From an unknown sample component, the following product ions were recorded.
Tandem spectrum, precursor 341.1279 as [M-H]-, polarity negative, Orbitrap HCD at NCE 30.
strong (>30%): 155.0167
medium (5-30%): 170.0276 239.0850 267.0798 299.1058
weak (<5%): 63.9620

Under [M-H]-, neutral M equals 341.1279 + 1.0073 = 342.1352 Da.
33 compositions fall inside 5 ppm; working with C14H22N4O4S (-2.9 ppm; RDBE 6).
Interpreting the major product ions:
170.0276 C7H8NO2S-, loss of C7H13N3O2
155.0167 C7H7O2S-, loss of C7H14N4O2
63.9620 O2S-, loss of C14H21N4O2
Likely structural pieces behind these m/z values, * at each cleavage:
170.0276 *NS(=O)(=O)c1ccc(C)cc1
155.0167 *S(=O)(=O)c1ccc(C)cc1
On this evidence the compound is Tame (C14H22N4O4S), SMILES COC(=O)C(CCCN=C(N)N)NS(=O)(=O)c1ccc(C)cc1.
Identify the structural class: Organic acids and derivatives > Carboxylic acids and derivatives > Amino acids, peptides, and analogues
